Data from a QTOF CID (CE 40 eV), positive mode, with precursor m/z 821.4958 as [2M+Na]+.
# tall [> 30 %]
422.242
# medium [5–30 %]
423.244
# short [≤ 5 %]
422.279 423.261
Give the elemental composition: C23H33N3O3. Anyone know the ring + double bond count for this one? 9.
